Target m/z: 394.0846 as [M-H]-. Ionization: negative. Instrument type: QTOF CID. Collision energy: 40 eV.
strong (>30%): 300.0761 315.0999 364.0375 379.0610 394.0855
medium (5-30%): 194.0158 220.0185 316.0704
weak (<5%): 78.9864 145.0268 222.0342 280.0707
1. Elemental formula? C18H16F3N3O2S
2. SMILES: CC(Nc1ncnc2ccc(S(C)(=O)=O)cc12)c1cccc(C(F)(F)F)c1
